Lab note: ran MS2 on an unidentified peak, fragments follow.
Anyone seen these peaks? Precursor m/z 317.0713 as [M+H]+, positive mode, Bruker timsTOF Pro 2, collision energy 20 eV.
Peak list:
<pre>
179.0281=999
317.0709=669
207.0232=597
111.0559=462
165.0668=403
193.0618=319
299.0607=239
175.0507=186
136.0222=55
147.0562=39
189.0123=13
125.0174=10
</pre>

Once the [M+H]+ adduct is accounted for, M = 317.0713 - 1.0073 = 316.0640 Da.
10 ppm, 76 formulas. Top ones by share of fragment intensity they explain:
C14H12N4O3S +3.2 ppm, 100%
C13H14ClFN2O4 +4.5 ppm, 98%
C12H14FN2O5P +5.0 ppm, 98%
Formula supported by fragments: C14H12N4O3S, +3.2 ppm, RDBE 11.
Interpreting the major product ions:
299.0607 C14H11N4O2S+, loss of water (H2O)
207.0232 C9H7N2O2S+, loss of C5H6N2O
179.0281 C8H7N2OS+, loss of C6H6N2O2
165.0668 C8H9N2O2+, loss of C6H4N2OS
147.0562 C8H7N2O+, loss of C6H6N2O2S
111.0559 C5H7N2O+, loss of C9H6N2O2S
Structure: O=C(CCc1nc(-c2ccsc2)no1)Nc1ncccc1O (C14H12N4O3S).
